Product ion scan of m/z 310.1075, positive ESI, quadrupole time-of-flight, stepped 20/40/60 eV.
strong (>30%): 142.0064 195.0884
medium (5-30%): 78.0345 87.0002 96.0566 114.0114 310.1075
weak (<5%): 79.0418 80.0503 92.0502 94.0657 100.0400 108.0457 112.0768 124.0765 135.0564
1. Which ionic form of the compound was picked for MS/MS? [M+H]+
2. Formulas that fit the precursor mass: C10H17ClFN5O3 (-0.6 ppm), C13H18F3NO2S (-2.6 ppm), C13H16ClN5O2 (+3.1 ppm), C9H20N5O3PS (-7.2 ppm); 48 CHNOPSFCl formulas within 10 ppm
3. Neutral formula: C13H16ClN5O2
4. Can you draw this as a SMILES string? COC1CN(C(=O)c2cc(Cl)cn2C)CC1c1c[nH]nn1
